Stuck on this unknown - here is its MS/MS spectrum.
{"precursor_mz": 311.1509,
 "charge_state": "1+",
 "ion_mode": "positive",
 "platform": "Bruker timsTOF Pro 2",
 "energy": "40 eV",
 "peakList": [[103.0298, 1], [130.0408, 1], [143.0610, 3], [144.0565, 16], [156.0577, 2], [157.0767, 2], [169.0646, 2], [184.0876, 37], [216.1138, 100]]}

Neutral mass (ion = [M+H]+): 311.1509 - 1.0073 = 310.1436 Da.
Of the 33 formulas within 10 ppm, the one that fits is C17H18N4O2 (+2.1 ppm, RDBE 11).
Consistent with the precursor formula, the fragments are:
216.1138 C12H14N3O+, loss of C5H5NO
184.0876 C11H10N3+, loss of C6H9NO2
144.0565 C8H6N3+, loss of C9H13NO2
Result: 6-[(2S,4R)-4-methoxy-2-[(pyridin-3-yloxy)methyl]pyrrolidin-1-yl]pyridine-2-carbonitrile | C17H18N4O2 | COC1CC(COc2cccnc2)N(c2cccc(C#N)n2)C1
